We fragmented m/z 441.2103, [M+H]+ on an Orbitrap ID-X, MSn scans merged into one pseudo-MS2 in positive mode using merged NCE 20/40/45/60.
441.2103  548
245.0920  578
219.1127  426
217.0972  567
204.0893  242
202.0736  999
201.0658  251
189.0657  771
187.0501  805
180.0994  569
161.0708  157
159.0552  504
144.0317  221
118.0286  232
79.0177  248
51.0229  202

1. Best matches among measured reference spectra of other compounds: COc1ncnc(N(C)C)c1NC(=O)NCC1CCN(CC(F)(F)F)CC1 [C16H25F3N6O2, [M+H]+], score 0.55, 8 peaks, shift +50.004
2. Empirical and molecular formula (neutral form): C21H27F3N4O3
3. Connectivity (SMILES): COc1ccc(OC)c(-c2cc(C(=O)NCC3CCN(CC(F)(F)F)CC3)n(C)n2)c1
